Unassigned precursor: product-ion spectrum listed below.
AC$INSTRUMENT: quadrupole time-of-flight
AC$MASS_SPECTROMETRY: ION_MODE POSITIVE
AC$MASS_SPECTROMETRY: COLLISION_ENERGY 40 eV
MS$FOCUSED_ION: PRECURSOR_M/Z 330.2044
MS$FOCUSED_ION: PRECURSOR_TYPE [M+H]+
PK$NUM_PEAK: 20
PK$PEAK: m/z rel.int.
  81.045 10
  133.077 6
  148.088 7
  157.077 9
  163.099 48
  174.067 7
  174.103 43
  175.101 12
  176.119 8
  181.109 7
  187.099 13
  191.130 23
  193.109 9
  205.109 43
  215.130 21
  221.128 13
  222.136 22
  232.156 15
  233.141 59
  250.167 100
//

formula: C16H23N7O
groups: amide, secondary amine, aniline nitrogen, pyrrolidine, pyrazole, pyrimidine
smiles: CNC(=O)c1nc(C)c(C)c(N2CCC(NCc3cc[nH]n3)C2)n1
